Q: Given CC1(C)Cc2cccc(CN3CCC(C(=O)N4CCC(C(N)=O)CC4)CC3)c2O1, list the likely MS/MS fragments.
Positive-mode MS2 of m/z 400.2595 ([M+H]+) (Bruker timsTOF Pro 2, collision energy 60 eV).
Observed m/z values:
strong [> 30 %]: [91.055 [C7H7+] 119.050 [C8H7O+] 161.097 [C11H13O+]]
medium [5–30 %]: [105.071 [C8H9+] 133.066 [C9H9O+] 133.102 [C10H13+]]
weak [≤ 5 %]: [128.063 [C10H8+] 143.086 [C11H11+] 146.073]
Ion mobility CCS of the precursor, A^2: 199.2
